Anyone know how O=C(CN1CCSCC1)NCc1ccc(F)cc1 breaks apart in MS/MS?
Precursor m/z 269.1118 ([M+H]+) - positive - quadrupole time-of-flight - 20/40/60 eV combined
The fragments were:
30-100% | 116.054; 269.113
5-30% | 88.023; 109.046
0-5% | 83.030
CCS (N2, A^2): 166.8
